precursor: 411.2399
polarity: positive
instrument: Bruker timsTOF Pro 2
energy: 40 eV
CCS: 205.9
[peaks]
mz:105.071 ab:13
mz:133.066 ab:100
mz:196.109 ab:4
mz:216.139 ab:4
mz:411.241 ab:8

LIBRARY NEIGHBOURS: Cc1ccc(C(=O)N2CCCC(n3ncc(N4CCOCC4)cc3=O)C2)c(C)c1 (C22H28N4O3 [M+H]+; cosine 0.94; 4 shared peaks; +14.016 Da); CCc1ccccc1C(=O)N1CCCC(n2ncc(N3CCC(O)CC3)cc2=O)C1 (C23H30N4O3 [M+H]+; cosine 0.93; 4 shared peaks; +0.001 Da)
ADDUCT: [M+H]+
FORMULA: C23H30N4O3
PRECURSOR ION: C23H31N4O3+
GROUPS: amide; alcohol; benzene ring; piperidine
SMILES: Cc1cccc(C(=O)N2CCCC(n3ncc(N4CCC(O)CC4)cc3=O)C2)c1C
